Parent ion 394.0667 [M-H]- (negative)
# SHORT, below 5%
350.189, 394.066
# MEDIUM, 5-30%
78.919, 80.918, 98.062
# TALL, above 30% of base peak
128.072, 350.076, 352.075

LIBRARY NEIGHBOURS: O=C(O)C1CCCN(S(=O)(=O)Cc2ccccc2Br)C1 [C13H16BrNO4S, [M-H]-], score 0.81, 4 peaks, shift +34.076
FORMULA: C18H22BrNO4
DIAGNOSTIC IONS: 78.919 = bromide
GROUPS: carboxylic acid, amide, benzene ring, aryl bromide
SMILES: C1CCc2cc(Br)ccc2C(NC(=O)C2(C(=O)O)CCOCC2)C1
INSTRUMENT: Bruker timsTOF Pro 2
COLLISION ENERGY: stepped 20/40/60 eV
CCS: 189.0
